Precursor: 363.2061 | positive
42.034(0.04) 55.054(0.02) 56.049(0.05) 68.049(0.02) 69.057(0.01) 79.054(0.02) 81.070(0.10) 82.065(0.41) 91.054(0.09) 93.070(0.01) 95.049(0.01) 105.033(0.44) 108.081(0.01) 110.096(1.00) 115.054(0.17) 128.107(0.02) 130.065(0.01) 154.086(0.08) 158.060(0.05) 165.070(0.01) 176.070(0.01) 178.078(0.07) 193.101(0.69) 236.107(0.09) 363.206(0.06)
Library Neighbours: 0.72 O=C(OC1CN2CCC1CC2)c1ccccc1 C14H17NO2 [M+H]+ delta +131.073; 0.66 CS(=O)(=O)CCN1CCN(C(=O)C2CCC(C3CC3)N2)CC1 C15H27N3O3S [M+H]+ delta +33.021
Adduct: [M+H]+
Candidate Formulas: C13H24F2N8O2 (-0.6 ppm), C23H26N2O2 (-1.7 ppm), C12H28F2N4O6 (+3.1 ppm), C20H27FN2O3 (-4.8 ppm), C16H31N2O5P (+4.9 ppm); 21 CHNOPSFCl formulas within 5 ppm
Formula: C23H26N2O2
Precursor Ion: C23H27N2O2+
Fragments: 236.107 C16H14NO+, 193.101 C15H13+, 154.086 C8H12NO2+, 115.054 C9H7+, 110.096 C7H12N+, 91.054 C7H7+, 82.065 C5H8N+, 81.070 C6H9+
Class: 1-phenyltetrahydroisoquinolines
Smiles: O=C(OC1CN2CCC1CC2)N1CCc2ccccc2C1c1ccccc1
Name: Solifenacin
Instrument: Orbitrap ID-X
Collision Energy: 45% (normalized)
